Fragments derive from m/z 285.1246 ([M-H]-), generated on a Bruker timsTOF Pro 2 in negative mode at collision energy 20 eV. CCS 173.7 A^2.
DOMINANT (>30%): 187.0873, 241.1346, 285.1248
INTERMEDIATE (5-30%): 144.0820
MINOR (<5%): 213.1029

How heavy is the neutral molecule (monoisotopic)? 286.1317. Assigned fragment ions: 241.1346 C15H17N2O-; 187.0873 C11H11N2O-; 144.0820 C10H10N-. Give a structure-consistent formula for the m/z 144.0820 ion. C10H10N-. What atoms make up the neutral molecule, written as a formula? C16H18N2O3. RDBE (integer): 9. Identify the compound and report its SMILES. CCn1cc(C(=O)N2CCC(C(=O)O)C2)c2ccccc21.
